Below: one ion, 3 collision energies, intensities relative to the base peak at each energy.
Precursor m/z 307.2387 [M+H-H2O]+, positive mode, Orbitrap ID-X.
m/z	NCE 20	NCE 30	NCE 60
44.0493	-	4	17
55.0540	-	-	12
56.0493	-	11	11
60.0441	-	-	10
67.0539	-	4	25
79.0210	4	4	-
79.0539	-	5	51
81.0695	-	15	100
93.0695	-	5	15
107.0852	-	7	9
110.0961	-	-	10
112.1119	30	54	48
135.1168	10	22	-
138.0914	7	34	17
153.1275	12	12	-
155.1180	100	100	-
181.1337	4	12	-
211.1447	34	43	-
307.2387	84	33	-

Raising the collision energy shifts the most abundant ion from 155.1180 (C8H15N2O+) to 81.0695 (C6H9+).
1. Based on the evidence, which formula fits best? C18H32N2O3
2. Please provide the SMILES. CN(CC1(O)CCCC1)C(=O)NC1CCOC2(CCCCC2)C1
